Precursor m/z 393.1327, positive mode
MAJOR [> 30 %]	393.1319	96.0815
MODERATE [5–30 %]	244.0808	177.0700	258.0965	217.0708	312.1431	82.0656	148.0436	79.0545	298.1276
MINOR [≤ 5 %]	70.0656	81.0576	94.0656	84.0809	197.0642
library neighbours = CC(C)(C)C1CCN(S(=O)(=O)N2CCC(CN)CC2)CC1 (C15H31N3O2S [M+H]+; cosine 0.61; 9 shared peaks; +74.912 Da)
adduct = [M+H]+
candidate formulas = C18H21ClN4O4 (+0.7 ppm), C14H19F3N6O2S (+3.0 ppm), C13H30Cl2N4OS2 (+4.1 ppm), C19H22ClFN4S (+4.2 ppm), C13H27ClFN2O6P (-6.4 ppm); 159 CHNOPSFCl formulas within 10 ppm
formula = C14H19F3N6O2S
fragments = 258.0965 C10H11F3N5+, 244.0808 C9H9F3N5+, 96.0815 C6H10N+
diagnostic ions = 84.0809 = tetrahydropyridinium (piperidine type)
smiles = Cc1c(N2CCC(CS(N)(=O)=O)CC2)nn2c(C(F)(F)F)nnc2c1C
instrument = Bruker timsTOF Pro 2
collision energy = 40 eV
ccs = 185.2
